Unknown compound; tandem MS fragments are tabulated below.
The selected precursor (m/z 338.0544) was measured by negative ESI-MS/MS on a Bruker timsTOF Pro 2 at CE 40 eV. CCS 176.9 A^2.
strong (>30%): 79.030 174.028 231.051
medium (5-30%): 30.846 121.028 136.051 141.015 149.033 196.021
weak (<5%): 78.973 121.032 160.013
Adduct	[M-H]-
Neutral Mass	339.0613
Precursor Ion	C10H11F3N5O3S-
Fragments	231.051 C8H6F3N4O-; 149.033 C5H4F3N2-; 79.030 C4H3N2-; 78.973 HNO2S-
Formula	C10H12F3N5O3S
Rdbe	6
Groups	sulfonamide; pyrazole; trifluoromethyl
Smiles	Cn1cc(-c2noc(CCNS(C)(=O)=O)n2)c(C(F)(F)F)n1
